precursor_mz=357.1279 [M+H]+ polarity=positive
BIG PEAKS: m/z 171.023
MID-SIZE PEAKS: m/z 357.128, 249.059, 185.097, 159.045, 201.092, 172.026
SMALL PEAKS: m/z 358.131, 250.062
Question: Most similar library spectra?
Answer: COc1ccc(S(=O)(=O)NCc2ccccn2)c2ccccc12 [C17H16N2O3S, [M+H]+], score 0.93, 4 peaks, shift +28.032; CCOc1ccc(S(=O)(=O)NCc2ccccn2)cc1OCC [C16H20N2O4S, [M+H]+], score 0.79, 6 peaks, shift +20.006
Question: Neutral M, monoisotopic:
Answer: 356.1195
Question: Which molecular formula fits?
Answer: C19H20N2O3S
Question: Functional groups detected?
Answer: sulfonamide; benzene ring; pyridine
Question: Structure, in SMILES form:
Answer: CCCOc1ccc(S(=O)(=O)NCc2ccccn2)c2ccccc12
Question: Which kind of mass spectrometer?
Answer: Bruker timsTOF Pro 2
Question: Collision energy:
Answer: 20 eV
Question: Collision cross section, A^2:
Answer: 187.5
